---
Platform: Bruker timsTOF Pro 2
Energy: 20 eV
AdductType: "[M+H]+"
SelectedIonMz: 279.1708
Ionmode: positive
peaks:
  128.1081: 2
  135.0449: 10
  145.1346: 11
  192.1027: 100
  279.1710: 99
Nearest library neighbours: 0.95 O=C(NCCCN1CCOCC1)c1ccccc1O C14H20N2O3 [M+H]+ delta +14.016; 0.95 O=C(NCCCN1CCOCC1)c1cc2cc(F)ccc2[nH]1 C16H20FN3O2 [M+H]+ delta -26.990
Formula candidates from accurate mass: C15H22N2O3 (+1.7 ppm), C13H24F2N2S (+2.5 ppm), C10H23ClN6O (+4.8 ppm); 12 CHNOPSFCl formulas within 10 ppm
Provide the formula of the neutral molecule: C15H22N2O3
Precursor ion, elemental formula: C15H23N2O3+
Which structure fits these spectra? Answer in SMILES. Cc1cccc(C(=O)NCCCN2CCOCC2)c1O
